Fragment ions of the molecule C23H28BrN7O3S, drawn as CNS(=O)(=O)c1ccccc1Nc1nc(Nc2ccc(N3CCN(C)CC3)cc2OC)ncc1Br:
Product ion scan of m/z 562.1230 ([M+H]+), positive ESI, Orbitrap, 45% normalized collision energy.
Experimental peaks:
191.1183 | 1.00 (C11H15N2O+)
70.0649 | 0.63 (C4H8N+)
71.0727 | 0.47 (C4H9N+)
206.1419 | 0.32
149.0836 | 0.24 (C9H11NO+)
58.0649 | 0.18 (C3H8N+)
162.0915 | 0.17 (C10H12NO+)
136.0758 | 0.16 (C8H10NO+)
